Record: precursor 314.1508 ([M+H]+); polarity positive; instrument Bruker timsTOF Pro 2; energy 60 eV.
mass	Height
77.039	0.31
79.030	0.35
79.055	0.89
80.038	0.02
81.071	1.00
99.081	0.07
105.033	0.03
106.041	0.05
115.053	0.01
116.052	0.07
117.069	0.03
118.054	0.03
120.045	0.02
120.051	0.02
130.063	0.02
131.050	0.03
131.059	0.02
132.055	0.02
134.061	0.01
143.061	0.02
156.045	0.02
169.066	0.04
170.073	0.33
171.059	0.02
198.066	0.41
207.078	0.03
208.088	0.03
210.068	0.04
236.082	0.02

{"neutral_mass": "313.1426", "formula": "C17H19N3O3", "fragments": "170.073 C10H8N3+, 81.071 C6H9+, 79.055 C6H7+, 79.030 C4H3N2+, 77.039 C6H5+", "groups": "amide; benzene ring", "smiles": "c1(NC(=O)c2cnccn2)ccccc1OCC1CCCCO1"}
